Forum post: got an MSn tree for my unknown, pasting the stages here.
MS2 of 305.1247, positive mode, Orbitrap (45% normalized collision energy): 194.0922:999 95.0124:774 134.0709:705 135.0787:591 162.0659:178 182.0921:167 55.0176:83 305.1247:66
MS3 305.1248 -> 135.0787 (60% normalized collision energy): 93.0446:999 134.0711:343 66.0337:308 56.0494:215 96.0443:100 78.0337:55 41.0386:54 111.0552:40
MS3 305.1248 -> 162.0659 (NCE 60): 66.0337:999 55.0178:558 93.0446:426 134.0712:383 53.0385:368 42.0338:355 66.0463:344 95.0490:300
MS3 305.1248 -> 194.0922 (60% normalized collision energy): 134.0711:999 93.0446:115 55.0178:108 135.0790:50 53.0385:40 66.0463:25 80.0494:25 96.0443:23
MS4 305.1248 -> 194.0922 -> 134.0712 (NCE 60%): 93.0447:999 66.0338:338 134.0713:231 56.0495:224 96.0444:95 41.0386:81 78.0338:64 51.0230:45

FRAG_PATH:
C14H17N4O4+ -(C7H8NO4)-> C7H9N3+
C14H17N4O4+ -(C6H9NO3)-> C8H8N3O+
C14H17N4O4+ -(C5H5NO2)-> C9H12N3O2+ -(C2H4O2)-> C7H8N3+
{"adduct": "[M+H]+", "formula": "C14H16N4O4", "smiles": "COC(=O)C1CCc2nnc(CNC(=O)c3ccco3)n2C1"}
